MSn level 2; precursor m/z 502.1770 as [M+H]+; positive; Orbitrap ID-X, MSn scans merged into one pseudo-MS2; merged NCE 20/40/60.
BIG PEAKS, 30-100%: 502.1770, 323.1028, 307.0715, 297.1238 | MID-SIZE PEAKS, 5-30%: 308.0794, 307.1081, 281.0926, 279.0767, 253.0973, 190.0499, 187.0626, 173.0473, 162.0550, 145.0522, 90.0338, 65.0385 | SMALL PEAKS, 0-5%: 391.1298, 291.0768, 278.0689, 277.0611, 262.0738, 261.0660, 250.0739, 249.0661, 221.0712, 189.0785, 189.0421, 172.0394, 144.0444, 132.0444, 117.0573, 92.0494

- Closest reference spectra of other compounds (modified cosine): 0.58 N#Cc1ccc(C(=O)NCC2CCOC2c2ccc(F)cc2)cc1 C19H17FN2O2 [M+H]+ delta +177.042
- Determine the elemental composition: C28H24FN3O5
- Chemical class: Ethers
- Present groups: amide; methoxy; benzene ring; pyridine; aryl fluoride
- Give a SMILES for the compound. COc1cc2nccc(Oc3ccc(NC(=O)C4(C(=O)Nc5ccc(F)cc5)CC4)cc3)c2cc1OC
- Name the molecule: Cabozantinib
